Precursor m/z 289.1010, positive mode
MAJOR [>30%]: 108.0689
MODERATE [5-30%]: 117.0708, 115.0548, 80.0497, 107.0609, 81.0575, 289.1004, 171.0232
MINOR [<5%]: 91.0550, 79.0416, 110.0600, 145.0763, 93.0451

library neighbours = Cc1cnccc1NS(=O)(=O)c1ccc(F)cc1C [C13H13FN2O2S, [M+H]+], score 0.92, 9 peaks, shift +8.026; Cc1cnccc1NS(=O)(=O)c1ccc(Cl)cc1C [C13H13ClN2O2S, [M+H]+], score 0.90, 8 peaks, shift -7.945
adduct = [M+H]+
neutral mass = 288.0932
formula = C15H16N2O2S
fragments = 117.0708 C9H9+, 115.0548 C9H7+, 108.0689 C6H8N2+, 107.0609 C6H7N2+, 91.0550 C7H7+, 80.0497 C5H6N+
groups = sulfonamide; benzene ring; pyridine
smiles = Cc1cnccc1NS(=O)(=O)c1ccc2c(c1)CCC2
instrument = Bruker timsTOF Pro 2
collision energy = 40 eV
ccs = 170.3
